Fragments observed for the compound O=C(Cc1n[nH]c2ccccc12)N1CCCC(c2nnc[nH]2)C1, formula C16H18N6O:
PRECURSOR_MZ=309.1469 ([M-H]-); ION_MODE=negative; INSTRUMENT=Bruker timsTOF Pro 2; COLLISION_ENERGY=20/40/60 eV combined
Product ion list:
S 30-100%	151.0989
M 5-30%	82.0417; 101.0402; 157.0407; 309.1477
W 0-5%	94.0413; 129.0455; 149.0830
CCS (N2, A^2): 165.8
